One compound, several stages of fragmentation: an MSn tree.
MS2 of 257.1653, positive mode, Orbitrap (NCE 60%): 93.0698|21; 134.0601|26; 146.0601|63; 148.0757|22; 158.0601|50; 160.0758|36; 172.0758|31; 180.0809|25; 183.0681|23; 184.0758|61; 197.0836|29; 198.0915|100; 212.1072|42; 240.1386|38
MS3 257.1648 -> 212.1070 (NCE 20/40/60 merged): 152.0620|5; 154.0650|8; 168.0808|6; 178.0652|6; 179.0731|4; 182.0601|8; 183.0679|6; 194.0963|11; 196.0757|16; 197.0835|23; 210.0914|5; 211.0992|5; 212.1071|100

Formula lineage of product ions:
C16H21N2O+ -(C2H7N)-> C14H14NO+
So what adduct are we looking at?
[M+H]+
Which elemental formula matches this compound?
C16H20N2O
Ontology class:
Organoheterocyclic compounds > Phenanthrolines
NP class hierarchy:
Alkaloids > Pseudoalkaloids
Enter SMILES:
CC1=CC2Cc3[nH]c(=O)ccc3C3(C1)NCCCC23
Compound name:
huperzine b
